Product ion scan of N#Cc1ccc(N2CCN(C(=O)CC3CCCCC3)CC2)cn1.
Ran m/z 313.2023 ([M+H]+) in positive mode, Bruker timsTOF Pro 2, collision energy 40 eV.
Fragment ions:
189.1141 1.000 C10H13N4+
97.1011 0.442 C7H13+
146.0720 0.357 C8H8N3+
194.1541 0.109 C12H20NO+
134.0714 0.090 C7H8N3+
83.0606 0.084 C4H7N2+
83.0854 0.070 C6H11+
119.0603 0.062 C7H7N2+
172.0872 0.043 C10H10N3+
112.0765 0.043 C6H10NO+
187.0991 0.042 C10H11N4+
69.0701 0.037 C5H9+
132.0566 0.020 C7H6N3+
